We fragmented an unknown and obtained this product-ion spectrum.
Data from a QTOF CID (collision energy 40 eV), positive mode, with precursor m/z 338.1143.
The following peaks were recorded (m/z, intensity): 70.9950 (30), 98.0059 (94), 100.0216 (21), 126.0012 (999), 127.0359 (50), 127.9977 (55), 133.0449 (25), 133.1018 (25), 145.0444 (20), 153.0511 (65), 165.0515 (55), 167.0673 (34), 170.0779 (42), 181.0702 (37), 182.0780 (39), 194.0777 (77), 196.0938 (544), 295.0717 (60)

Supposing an [M+H]+ ion, M works out to 338.1143 - 1.0073 = 337.1070 Da.
Elemental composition C16H17F2N3OS (+2.9 ppm, RDBE 9), picked from 71 formulas within 10 ppm.
Given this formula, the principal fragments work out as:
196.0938 C11H12F2N+, loss of C5H6N2OS
194.0777 C11H10F2N+, loss of C5H8N2OS
153.0511 C9H7F2+, loss of C7H11N3OS
126.0012 C5H4NOS+, loss of C11H14F2N2
98.0059 C4H4NS+, loss of C12H14F2N2O
For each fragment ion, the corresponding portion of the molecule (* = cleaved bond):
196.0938 *C1CCN(C)C1c1ccc(F)c(F)c1
194.0777 *C1CCN(C)C1c1ccc(F)c(F)c1
126.0012 *C(=O)c1scnc1C
98.0059 *c1scnc1C
Solution: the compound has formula C16H17F2N3OS and SMILES Cc1ncsc1C(=O)NC1CCN(C)C1c1ccc(F)c(F)c1.
